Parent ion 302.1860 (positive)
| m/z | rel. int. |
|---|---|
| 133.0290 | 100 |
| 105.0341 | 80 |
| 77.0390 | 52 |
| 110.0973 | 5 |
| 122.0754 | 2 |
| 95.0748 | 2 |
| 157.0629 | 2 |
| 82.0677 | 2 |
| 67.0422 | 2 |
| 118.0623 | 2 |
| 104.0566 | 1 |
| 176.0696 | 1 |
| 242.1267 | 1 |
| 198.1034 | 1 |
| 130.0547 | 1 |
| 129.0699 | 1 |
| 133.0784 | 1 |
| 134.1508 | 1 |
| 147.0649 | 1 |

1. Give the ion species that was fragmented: [M+H]+
2. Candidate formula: C17H23N3O2
3. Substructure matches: amide, secondary amine, benzene ring, pyrrolidine
4. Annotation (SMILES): O=C(NC1CCNC12CCC2)c1cccc2c1OCCNC2
5. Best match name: N-{5-azaspiro[3.4]octan-8-yl}-2,3,4,5-tetrahydro-1,4-benzoxazepine-9-carboxamide
6. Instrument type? Bruker timsTOF Pro 2
7. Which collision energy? 60 eV
8. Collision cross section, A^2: 175.6
